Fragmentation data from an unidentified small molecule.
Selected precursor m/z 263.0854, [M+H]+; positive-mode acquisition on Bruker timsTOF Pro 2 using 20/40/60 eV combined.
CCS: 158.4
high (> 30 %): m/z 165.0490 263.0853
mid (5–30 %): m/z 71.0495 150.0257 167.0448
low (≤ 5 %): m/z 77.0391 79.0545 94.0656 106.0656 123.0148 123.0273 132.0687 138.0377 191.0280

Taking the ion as [M+H]+, the neutral mass is 263.0854 - 1.0073 = 262.0781 Da.
Of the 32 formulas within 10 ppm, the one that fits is C13H14N2O2S (+2.0 ppm, RDBE 8).
MS2 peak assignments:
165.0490 C8H9N2S+, loss of C5H6O2
150.0257 C7H6N2S+, loss of C6H9O2
71.0495 C4H7O+, loss of C9H8N2OS
Fragment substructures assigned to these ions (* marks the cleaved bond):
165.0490 *Nc1nc2ccc(C)cc2s1
150.0257 *Nc1nc2ccc(*)cc2s1
71.0495 *C1CCCO1
ID: Cc1ccc2nc(NC(=O)C3CCCO3)sc2c1  FORMULA: C13H14N2O2S
